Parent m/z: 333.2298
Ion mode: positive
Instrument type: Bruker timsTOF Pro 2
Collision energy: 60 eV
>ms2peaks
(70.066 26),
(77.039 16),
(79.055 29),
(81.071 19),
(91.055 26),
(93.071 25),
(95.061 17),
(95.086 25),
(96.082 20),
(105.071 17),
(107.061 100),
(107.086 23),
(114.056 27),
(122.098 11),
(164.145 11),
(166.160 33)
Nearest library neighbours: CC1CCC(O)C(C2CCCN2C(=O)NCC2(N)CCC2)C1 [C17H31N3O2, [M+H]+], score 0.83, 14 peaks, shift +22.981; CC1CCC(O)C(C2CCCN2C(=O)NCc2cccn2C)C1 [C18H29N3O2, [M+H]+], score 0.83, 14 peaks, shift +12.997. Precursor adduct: [M+H]+. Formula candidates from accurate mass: C18H28N4O2 (+3.9 ppm), C13H29ClN8 (+6.5 ppm), C15H29F5N2 (-7.7 ppm); 14 CHNOPSFCl formulas within 10 ppm. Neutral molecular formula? C18H28N4O2. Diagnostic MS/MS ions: 70.066 = pyrrolinium (proline/pyrrolidine immonium). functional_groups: alcohol; urea; pyrrolidine. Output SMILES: CC1CCC(O)C(C2CCCN2C(=O)NCCc2cnccn2)C1.
